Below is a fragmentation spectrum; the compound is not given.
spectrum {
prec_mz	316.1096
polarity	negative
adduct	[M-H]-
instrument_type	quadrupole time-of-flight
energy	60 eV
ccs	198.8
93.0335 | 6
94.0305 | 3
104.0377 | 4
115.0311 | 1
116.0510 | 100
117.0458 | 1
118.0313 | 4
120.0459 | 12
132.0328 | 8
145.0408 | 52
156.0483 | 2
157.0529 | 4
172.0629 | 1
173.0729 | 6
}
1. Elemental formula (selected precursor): C19H14N3O2-
2. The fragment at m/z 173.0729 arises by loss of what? C9H5NO
3. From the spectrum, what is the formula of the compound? C19H15N3O2
4. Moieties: amide, benzene ring, indole
5. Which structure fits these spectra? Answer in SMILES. O=C(Nc1ccc2oc(C3CC3)nc2c1)c1c[nH]c2ccccc12
